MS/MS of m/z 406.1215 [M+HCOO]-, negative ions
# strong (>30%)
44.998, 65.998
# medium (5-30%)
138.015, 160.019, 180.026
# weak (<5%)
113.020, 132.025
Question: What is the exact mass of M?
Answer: 361.1238
Question: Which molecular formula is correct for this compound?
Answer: C18H17F2N3O3
Question: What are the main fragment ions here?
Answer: 65.998 C3NO-
Question: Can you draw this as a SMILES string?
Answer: Cc1noc(C)c1CCC(=O)NCc1cc(-c2ccc(F)cc2F)on1
Question: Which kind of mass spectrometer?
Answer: Orbitrap ID-X
Question: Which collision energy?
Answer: 60% (normalized)
